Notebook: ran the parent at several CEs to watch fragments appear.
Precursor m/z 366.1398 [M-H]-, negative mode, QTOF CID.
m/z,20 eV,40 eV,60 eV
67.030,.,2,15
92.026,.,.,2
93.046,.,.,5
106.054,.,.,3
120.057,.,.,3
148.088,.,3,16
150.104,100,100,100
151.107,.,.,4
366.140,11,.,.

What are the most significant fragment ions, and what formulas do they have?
150.104 C8H12N3-, 148.088 C8H10N3-, 67.030 C3H3N2-
Write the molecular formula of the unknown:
C19H21N5OS
SMILES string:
O=C(NCc1csc(-c2ccccc2)n1)N1CCCCC1c1cc[nH]n1
